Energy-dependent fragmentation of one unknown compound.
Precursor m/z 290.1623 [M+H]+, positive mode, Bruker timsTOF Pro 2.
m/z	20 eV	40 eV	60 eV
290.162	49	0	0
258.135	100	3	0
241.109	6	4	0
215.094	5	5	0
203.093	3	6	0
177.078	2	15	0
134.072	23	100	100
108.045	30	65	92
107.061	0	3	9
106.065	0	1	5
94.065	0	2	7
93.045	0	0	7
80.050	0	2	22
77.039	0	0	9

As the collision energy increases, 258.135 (C13H16N5O+) gives way to 134.072 (C7H8N3+) as the dominant ion.
Annotated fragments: 258.135 C13H16N5O+, 177.078 C8H9N4O+, 134.072 C7H8N3+, 108.045 C6H6NO+, 80.050 C5H6N+. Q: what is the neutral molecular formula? C14H19N5O2. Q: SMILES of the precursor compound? COCc1nc2n(n1)CC(NC(=O)c1ccn(C)c1)CC2. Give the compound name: N-[2-(methoxymethyl)-5H,6H,7H,8H-[1,2,4]triazolo[1,5-a]pyridin-6-yl]-1-methyl-1H-pyrrole-3-carboxamide.
